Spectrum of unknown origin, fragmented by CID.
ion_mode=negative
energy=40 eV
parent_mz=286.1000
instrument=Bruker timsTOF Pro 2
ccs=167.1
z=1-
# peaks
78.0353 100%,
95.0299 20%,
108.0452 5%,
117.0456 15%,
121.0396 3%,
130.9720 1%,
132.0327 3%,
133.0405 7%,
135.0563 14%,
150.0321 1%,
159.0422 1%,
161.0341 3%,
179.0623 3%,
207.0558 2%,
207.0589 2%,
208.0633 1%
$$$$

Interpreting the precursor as [M-H]- gives M = 286.1000 + 1.0073, i.e. 287.1073 Da.
Candidates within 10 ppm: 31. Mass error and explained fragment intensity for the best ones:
C15H14FN3O2 +0.9 ppm, 99%
C8H14FN9S -1.4 ppm, 98%
C12H15F2N3O3 -3.0 ppm, 99%
C10H17N5O3S +7.2 ppm, 99%
Fragment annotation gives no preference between C15H14FN3O2 and C12H15F2N3O3; C15H14FN3O2 is the formula (+0.9 ppm, RDBE 10).
Assigned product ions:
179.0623 C9H8FN2O-, loss of C6H5NO
161.0341 C8H5N2O2-, loss of C7H8FN
135.0563 C7H7N2O-, loss of C8H6FNO
133.0405 C7H5N2O-, loss of C8H8FNO
121.0396 C6H5N2O-, loss of C9H8FNO
117.0456 C7H5N2-, loss of C8H8FNO2
108.0452 C6H6NO-, loss of C9H7FN2O
95.0299 C6H4F-, loss of C9H9N3O2
78.0353 C5H4N-, loss of C10H9FN2O2
Substructures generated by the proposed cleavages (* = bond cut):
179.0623 *NCC(=O)NCc1cccc(F)c1
161.0341 *C(=O)CNC(=O)c1ccncc1
135.0563 *CNC(=O)c1ccncc1
133.0405 *CNC(=O)c1ccncc1
Thus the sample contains N-[(3-fluorophenyl)methyl]-2-[(pyridin-4-yl)formamido]acetamide (C15H14FN3O2), drawn as O=C(CNC(=O)c1ccncc1)NCc1cccc(F)c1.
